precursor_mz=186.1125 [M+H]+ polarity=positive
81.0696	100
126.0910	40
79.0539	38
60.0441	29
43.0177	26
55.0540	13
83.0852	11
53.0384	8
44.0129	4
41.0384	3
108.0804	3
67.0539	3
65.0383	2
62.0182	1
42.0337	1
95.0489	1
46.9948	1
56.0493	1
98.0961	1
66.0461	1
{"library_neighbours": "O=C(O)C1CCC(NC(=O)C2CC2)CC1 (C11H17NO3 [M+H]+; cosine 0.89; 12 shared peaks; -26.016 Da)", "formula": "C9H15NO3", "fragments": "126.0910 C7H12NO+, 81.0696 C6H9+, 79.0539 C6H7+", "smiles": "CC(=O)NC1CCC(C(=O)O)CC1", "instrument": "Orbitrap ID-X", "collision_energy": "NCE 60"}
